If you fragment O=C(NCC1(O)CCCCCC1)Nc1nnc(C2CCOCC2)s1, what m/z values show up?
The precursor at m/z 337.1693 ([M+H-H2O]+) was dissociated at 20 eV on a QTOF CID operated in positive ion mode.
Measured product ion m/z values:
Large (over 30%) at m/z 186.0707 [C7H12N3OS+]; 337.1674 [C16H25N4O2S+]; 126.1281 [C8H16N+].
Medium (5 to 30%) at m/z 229.0778; 212.0527; 212.0426; 189.0735; 109.1016 [C8H13+]; 212.0397; 94.0594.
Small (up to 5%) at m/z 229.0710.
Ion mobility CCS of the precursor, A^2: 185.1
